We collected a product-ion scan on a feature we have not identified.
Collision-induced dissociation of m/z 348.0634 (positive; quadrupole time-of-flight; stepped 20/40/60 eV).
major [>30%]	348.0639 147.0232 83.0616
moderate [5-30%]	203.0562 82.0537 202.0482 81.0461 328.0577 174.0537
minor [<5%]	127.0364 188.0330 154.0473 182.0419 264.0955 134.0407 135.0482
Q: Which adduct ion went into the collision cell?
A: [M+H]+
Q: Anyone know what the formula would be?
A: C13H12F3N3O3S
Q: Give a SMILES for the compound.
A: Cn1cnc(S(=O)(=O)N2CCOc3c2cccc3C(F)(F)F)c1
Q: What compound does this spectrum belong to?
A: 4-[(1-methyl-1H-imidazol-4-yl)sulfonyl]-8-(trifluoromethyl)-3,4-dihydro-2H-1,4-benzoxazine
